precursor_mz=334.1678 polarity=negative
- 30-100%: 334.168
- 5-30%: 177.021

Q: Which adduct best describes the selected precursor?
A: [M-H]-
Q: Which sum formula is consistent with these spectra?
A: C18H26ClN3O
Q: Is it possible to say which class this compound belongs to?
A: Quinolines and derivatives / Aminoquinolines and derivatives
Q: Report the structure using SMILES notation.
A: CCN(CCO)CCCC(C)Nc1ccnc2cc(Cl)ccc12
Q: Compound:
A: Hydroxychloroquine
Q: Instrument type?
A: Orbitrap ID-X
Q: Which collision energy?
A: NCE 20%
